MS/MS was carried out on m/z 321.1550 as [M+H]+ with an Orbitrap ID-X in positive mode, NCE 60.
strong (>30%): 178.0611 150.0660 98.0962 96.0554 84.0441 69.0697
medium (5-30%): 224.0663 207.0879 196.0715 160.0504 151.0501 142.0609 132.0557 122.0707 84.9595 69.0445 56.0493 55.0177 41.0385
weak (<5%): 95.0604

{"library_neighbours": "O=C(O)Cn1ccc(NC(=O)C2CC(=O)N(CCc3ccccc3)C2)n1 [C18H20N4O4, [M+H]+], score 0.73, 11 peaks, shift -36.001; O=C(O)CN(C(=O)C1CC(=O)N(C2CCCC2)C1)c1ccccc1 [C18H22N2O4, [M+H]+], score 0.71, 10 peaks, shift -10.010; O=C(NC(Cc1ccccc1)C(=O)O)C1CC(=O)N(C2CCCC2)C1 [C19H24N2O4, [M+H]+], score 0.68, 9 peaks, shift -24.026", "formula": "C15H20N4O4", "groups": "carboxylic acid, amide, lactam, pyrazole", "smiles": "O=C(O)Cn1cc(NC(=O)C2CC(=O)N(C3CCCC3)C2)cn1"}
